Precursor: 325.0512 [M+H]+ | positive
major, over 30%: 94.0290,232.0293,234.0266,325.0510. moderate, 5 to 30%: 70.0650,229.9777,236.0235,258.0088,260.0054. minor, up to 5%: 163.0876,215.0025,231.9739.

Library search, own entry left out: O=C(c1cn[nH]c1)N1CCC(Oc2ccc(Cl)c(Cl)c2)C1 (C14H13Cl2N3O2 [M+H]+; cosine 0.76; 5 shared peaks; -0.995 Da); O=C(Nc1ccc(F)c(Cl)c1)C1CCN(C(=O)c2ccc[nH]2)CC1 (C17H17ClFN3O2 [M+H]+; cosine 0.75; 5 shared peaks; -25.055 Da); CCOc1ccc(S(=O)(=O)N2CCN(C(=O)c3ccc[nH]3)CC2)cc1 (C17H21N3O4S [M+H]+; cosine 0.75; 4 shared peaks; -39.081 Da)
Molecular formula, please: C15H14Cl2N2O2
Note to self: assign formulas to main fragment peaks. 258.0088 C11H10Cl2NO2+, 232.0293 C10H12Cl2NO+, 229.9777 C9H6Cl2NO2+, 163.0876 C9H11N2O+, 94.0290 C5H4NO+, 70.0650 C4H8N+
Predicted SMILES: O=C(c1ccc[nH]1)N1CCC(Oc2ccc(Cl)c(Cl)c2)C1
Instrument: Bruker timsTOF Pro 2
CE: 20 eV
Collision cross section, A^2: 175.5
